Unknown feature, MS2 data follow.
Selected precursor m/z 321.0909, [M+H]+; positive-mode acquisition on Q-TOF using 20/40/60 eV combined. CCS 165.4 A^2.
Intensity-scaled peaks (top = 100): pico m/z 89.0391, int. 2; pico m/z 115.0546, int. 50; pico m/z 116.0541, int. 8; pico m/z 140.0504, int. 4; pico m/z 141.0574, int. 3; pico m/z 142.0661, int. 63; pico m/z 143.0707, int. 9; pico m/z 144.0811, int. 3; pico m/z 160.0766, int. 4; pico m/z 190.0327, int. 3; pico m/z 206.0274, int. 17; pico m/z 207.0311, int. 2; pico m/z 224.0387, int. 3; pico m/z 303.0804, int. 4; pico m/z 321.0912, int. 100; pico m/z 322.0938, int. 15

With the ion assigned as [M+H]+, the free molecule has mass 321.0909 - 1.0073 = 320.0836.
Tolerance 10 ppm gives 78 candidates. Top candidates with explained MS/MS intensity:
C8H22ClN4O3PS -0.8 ppm, 90%
C13H10F2N6O2 +0.9 ppm, 88%
C15H16N2O4S +1.7 ppm, 91%
Of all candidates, C15H16N2O4S explains the product ions best (+1.7 ppm, RDBE 9).
Main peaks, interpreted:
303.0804 C15H15N2O3S+, loss of water (H2O)
206.0274 C10H8NO2S+, loss of C5H9NO2
190.0327 C10H8NOS+, loss of C5H9NO3
142.0661 C10H8N+, loss of C5H9NO4S
140.0504 C10H6N+, loss of C5H11NO4S
Which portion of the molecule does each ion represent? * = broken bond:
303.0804 *C(=O)C1CCN(S(=O)(=O)c2cccc3cc(C)cnc23)C1
206.0274 *S(=O)(=O)c1cccc2cc(C)cnc12
142.0661 *c1cccc2cc(C)cnc12
140.0504 *c1cccc2cc(C)cnc12
Correct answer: Cc1cnc2c(S(=O)(=O)N3CCC(C(=O)O)C3)cccc2c1 with formula C15H16N2O4S
